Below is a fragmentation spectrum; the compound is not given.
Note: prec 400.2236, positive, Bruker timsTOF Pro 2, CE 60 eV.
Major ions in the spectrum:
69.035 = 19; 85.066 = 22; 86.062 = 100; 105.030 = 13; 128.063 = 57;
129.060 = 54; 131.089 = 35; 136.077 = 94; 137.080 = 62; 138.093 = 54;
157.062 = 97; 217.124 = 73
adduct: [M+H]+
formula: C22H29N3O4
groups: amide; alcohol; benzene ring; pyrrolidine
smiles: CCc1nnc(C2CC(O)CN2C(=O)CCCOc2ccc3c(c2)CCCC3)o1
